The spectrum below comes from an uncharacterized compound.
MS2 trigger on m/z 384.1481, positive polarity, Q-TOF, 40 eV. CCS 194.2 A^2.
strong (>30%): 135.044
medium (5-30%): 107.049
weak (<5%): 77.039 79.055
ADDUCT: [M+H]+
NEUTRAL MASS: 383.1403
PRECURSOR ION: C18H26NO6S+
FRAGMENTS: 135.044 C8H7O2+, 107.049 C7H7O+, 77.039 C6H5+
DIAGNOSTIC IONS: 77.039 = phenyl
FORMULA: C18H25NO6S
RDBE: 7
GROUPS: ester; amide; sulfone; phenol; benzene ring
SMILES: Cc1ccc(O)c(C(=O)OCC(=O)N(CC(C)C)C2CCS(=O)(=O)C2)c1
NAME: [(1,1-dioxo-1lambda6-thiolan-3-yl)(2-methylpropyl)carbamoyl]methyl 2-hydroxy-5-methylbenzoate
